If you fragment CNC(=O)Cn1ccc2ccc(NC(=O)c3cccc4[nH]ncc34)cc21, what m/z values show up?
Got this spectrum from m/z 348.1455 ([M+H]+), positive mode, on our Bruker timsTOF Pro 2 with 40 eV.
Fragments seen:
90.034 2.6
117.045 21.6 "C7H5N2+"
119.061 2.9 "C7H7N2+"
145.040 100.0 "C8H5N2O+"
145.077 10.4 "C9H9N2+"
146.060 9.7
171.056 5.8 "C10H7N2O+"
261.114 2.2 "C16H13N4+"
271.097 2.9 "C17H11N4+"
274.085 3.4
289.109 94.5 "C17H13N4O+"
CCS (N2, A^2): 184.6
